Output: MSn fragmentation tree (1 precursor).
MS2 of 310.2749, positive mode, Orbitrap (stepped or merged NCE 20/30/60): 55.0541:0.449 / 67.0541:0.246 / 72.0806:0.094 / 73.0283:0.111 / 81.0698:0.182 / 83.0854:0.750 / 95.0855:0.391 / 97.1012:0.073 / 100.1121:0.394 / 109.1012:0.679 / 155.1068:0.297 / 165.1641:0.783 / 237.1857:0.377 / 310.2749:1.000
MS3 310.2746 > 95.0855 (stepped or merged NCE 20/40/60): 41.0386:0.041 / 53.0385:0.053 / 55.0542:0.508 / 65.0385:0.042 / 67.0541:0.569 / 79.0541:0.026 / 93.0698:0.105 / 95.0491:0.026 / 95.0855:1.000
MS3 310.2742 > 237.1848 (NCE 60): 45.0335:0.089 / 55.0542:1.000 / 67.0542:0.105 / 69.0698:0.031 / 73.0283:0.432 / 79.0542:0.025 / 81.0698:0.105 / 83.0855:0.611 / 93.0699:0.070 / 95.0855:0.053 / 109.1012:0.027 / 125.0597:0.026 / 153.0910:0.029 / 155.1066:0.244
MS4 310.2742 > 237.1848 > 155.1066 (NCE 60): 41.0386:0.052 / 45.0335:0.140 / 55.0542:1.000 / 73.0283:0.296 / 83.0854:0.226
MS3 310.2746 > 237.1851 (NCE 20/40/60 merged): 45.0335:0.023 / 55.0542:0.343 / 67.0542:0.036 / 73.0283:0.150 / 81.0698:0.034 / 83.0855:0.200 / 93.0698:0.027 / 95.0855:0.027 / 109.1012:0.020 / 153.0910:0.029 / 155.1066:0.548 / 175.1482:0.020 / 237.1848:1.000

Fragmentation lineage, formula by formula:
C19H36NO2+ -(C12H25NO2)-> C7H11+
C19H36NO2+ -(C4H11N)-> C15H25O2+ -(C6H10)-> C9H15O2+
- Which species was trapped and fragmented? [M+H]+
- Give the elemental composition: C19H35NO2
- Molecule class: Carboxylic acid derivatives
- Structure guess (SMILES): CCN(CC)CCOC(=O)C1(C2CCCCC2)CCCCC1
- Name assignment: dicyclomine
